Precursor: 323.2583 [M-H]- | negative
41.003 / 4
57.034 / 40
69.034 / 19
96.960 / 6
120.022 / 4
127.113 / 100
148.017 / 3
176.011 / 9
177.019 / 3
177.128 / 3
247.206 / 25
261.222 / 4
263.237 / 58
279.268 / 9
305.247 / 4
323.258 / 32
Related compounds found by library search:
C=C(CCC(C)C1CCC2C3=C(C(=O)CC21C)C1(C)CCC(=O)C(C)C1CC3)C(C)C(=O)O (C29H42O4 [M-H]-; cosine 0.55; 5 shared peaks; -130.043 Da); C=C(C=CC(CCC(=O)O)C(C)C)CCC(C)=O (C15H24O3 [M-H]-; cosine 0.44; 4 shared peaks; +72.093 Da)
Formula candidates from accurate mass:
C13H33FN6O2 (+2.1 ppm), C20H36O3 (-2.7 ppm), C18H35F3O (+4.9 ppm)
Empirical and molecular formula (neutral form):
C20H36O3
Fragmentation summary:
279.268 C19H35O-, 263.237 C18H31O-, 261.222 C18H29O-, 247.206 C17H27O-, 127.113 C8H15O-, 69.034 C4H5O-, 57.034 C3H5O-, 41.003 C2HO-
Predicted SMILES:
CC(CCC1C(C)(O)CCC2C(C)(C)CCCC21C)CC(=O)O
What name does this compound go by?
Labdanolic acid
Which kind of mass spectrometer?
Orbitrap ID-X
Collision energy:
NCE 60
